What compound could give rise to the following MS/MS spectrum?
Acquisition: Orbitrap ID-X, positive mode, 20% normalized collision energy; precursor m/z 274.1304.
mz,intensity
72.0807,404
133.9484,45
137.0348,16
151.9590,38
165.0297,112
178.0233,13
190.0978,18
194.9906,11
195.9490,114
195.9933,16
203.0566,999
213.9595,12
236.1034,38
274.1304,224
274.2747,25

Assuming [M+H]+, what neutral mass results? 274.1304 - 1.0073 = 273.1231 Da.
Candidates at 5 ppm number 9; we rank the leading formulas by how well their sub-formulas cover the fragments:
C13H15N5O2 +2.0 ppm, 78%
C9H20FNO7 +2.7 ppm, 76%
C13H23NOS2 +3.7 ppm, 76%
C10H19ClF3N3 +4.3 ppm, 76%
Alternative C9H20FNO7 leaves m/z 190.0978 unexplained; C13H15N5O2 annotates it as C10H12N3O+.
Best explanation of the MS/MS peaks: C13H15N5O2 (+2.0 ppm, RDBE 9).
MS2 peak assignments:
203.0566 C9H7N4O2+, loss of pyrrolidine (C4H9N)
72.0807 C4H10N+, loss of C9H6N4O2
Possible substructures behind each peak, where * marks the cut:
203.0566 *C(=O)Nc1ccc(-c2nc(C)no2)nc1
72.0807 *N1CCCC1
Output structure Cc1noc(-c2ccc(NC(=O)N3CCCC3)cn2)n1, formula C13H15N5O2.
